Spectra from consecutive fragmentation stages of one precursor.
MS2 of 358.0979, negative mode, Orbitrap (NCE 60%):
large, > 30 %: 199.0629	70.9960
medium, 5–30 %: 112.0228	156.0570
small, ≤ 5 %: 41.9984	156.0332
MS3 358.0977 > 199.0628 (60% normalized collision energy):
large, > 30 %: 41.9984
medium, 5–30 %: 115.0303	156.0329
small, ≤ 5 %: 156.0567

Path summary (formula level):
C16H16N5O3S- -(C6H9NO2S)-> C10H7N4O-
1. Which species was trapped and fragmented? [M+HCOO]-
2. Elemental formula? C15H15N5OS
3. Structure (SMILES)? Cc1nc(-c2cccc(NC(=O)c3sc(C)nc3C)c2)n[nH]1
